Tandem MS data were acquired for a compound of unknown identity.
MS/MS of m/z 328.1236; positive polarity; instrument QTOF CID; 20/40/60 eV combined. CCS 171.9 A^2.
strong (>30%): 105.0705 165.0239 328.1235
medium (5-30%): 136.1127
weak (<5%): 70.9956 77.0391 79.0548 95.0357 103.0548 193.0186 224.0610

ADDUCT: [M+H]+
FORMULA: C16H17N5OS
GROUPS: amide; benzene ring; thiazole
SMILES: CN(CCc1ccccc1)C(=O)Cc1csc(-c2nnc[nH]2)n1
